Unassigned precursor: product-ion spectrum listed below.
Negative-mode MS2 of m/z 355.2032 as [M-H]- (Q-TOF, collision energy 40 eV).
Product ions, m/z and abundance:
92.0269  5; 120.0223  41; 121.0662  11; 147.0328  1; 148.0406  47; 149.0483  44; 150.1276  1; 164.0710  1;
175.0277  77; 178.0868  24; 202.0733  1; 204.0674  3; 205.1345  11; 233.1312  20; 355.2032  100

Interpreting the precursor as [M-H]- gives M = 355.2032 + 1.0073, i.e. 356.2105 Da.
The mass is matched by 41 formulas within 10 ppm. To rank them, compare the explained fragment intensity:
C21H28N2O3 +1.4 ppm, 83%
C16H29ClN6O +3.8 ppm, 71%
C15H29N6O2P +4.3 ppm, 64%
C14H25FN8O2 +5.7 ppm, 64%
Best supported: C21H28N2O3, mass error +1.4 ppm, RDBE 9.
Diagnostic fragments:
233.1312 C13H17N2O2-, loss of C8H10O
205.1345 C12H17N2O-, loss of C9H10O2
178.0868 C10H12NO2-, loss of C11H15NO
175.0277 C9H5NO3-, loss of C12H22N
149.0483 C8H7NO2-, loss of C13H20NO
148.0406 C8H6NO2-, loss of C13H21NO
121.0662 C8H9O-, loss of C13H18N2O2
120.0223 C7H4O2-, loss of C14H23N2O
92.0269 C6H4O-, loss of C15H23N2O2
Fragmentation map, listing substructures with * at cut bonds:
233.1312 *C(=O)NCC(=O)NC12CC3CC(CC(C3)C1)C2
205.1345 *NCC(=O)NC12CC3CC(CC(C3)C1)C2
178.0868 *CNC(=O)c1ccc(OCC)cc1
175.0277 *Oc1ccc(C(=O)NCC(*)=O)cc1
Annotation: CCOc1ccc(C(=O)NCC(=O)NC23CC4CC(CC(C4)C2)C3)cc1, C21H28N2O3
